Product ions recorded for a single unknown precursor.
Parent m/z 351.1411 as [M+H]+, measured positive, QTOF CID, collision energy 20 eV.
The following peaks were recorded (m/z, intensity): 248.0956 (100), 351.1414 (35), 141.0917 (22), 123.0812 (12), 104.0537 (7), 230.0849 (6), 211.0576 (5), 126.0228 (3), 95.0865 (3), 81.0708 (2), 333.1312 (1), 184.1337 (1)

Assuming [M+H]+, subtracting the adduct gives 351.1411 - 1.0073 = 350.1338 Da for the neutral.
Candidates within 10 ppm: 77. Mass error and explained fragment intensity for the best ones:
C14H26N2O4S2 +1.2 ppm, 100%
C15H25ClFN2O2P +3.4 ppm, 96%
C15H19FN6OS +3.8 ppm, 100%
Candidate C14H26N2O4S2 preferred (+1.2 ppm, RDBE 3); candidates such as C15H19FN6OS achieve the same coverage only with more heteroatom kinds.
How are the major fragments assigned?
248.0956 C10H18NO4S+, loss of C4H9NS
230.0849 C10H16NO3S+, loss of C4H11NOS
141.0917 C8H13O2+, loss of C6H14N2O2S2
123.0812 C8H11O+, loss of C6H16N2O3S2
104.0537 C4H10NS+, loss of C10H17NO4S
These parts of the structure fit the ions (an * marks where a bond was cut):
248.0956 *S(=O)(=O)CCNC(=O)CCC1CCC(C)O1
141.0917 *C(=O)CCC1CCC(C)O1
104.0537 *N1CCSCC1
So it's CC1CCC(CCC(=O)NCCS(=O)(=O)N2CCSCC2)O1, which fits C14H26N2O4S2.
